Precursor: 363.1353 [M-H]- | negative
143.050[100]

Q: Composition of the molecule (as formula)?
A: C21H20N2O4
Q: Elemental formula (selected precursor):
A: C21H19N2O4-
Q: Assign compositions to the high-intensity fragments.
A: 143.050 C10H7O-
Q: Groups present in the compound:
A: amide; phenol; benzene ring; piperidine; furan
Q: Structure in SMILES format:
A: O=C(NC1CCN(C(=O)c2ccco2)CC1)c1cc(O)c2ccccc2c1
Q: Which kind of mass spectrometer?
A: Bruker timsTOF Pro 2
Q: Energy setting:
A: 60 eV
Q: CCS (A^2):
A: 214.5
